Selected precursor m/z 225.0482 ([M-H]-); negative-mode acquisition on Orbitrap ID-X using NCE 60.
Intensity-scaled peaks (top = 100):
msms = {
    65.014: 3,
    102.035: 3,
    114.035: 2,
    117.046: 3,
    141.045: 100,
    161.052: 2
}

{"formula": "C10H8F2N2O2", "smiles": "Cn1c(C(F)(F)C(=O)O)nc2ccccc21"}
